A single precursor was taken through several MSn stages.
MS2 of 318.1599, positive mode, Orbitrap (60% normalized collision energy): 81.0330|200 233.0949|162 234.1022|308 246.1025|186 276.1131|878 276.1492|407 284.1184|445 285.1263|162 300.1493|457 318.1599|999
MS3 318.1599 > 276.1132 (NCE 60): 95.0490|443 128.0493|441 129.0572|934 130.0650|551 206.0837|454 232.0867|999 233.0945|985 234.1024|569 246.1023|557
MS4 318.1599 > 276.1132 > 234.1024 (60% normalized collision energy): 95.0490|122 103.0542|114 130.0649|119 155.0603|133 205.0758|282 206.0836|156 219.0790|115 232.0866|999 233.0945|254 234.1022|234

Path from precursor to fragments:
C20H20N3O+ -(C3H6)-> C17H14N3O+ -(C2H2O)-> C15H12N3+
Question: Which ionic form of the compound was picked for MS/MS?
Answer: [M+H]+
Question: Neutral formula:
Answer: C20H19N3O
Question: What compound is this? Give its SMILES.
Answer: CC1(C)CC(=O)c2c(nn(-c3ccccc3)c2-c2cccnc2)C1
